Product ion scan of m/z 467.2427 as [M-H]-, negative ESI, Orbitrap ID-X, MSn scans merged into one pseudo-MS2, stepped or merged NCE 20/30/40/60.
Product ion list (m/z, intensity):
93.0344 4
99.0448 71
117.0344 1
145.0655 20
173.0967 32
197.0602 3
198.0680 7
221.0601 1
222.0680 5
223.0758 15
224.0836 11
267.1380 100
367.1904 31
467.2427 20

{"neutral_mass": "468.2512", "formula": "C28H36O6", "class": "Benzenoids > Benzene and substituted derivatives > Diphenylmethanes", "name": "clinofibrate", "smiles": "CCC(C)(Oc1ccc(C2(c3ccc(OC(C)(CC)C(=O)O)cc3)CCCCC2)cc1)C(=O)O"}
